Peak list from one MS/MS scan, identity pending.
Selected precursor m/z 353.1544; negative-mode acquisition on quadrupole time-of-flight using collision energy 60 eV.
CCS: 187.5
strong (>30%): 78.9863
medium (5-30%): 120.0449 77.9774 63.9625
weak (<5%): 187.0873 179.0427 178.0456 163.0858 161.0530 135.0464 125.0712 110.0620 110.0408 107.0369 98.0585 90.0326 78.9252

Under [M-H]-, neutral M equals 353.1544 + 1.0073 = 354.1617 Da.
Of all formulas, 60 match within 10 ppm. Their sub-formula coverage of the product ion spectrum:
C17H26N2O4S +1.0 ppm, 97%
C16H24FN4O2P -1.2 ppm, 94%
C11H27N6O3PS +3.9 ppm, 97%
C10H23FN8O3S +5.3 ppm, 96%
Result: C17H26N2O4S (+1.0 ppm, RDBE 6). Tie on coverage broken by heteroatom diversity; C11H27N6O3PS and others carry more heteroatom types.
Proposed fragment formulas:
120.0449 C7H6NO-, loss of C10H19NO3S
110.0620 C6H8NO-, loss of C11H17NO3S
78.9863 CH3O2S-, loss of C16H22N2O2
77.9774 CH2O2S-, loss of C16H23N2O2
63.9625 O2S-, loss of C17H25N2O2
Fragments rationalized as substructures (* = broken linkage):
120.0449 *N(*)c1ccccc1OC
78.9863 *CS(*)(=O)=O
77.9774 *CS(*)(=O)=O
Pretty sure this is COc1ccccc1N1CCC(NC(=O)CS(=O)(=O)C(C)(C)C)C1 - formula checks out as C17H26N2O4S.
